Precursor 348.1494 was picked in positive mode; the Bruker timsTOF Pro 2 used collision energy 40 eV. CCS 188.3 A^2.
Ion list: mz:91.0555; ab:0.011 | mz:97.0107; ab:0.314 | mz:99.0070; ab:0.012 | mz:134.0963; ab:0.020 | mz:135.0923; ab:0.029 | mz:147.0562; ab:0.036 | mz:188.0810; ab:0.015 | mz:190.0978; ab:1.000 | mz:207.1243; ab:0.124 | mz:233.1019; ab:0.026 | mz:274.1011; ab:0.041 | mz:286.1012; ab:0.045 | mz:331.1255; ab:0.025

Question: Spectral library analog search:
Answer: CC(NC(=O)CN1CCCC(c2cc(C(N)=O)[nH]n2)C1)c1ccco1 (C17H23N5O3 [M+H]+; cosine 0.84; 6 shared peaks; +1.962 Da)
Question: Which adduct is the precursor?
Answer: [M+H]+
Question: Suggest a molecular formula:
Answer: C16H21N5O2S
Question: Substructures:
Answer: amide; tertiary amine; piperidine; thiophene; pyrazole
Question: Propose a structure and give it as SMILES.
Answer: C(NC(=O)CN1CCCC(c2cc(C(N)=O)[nH]n2)C1)c1cccs1
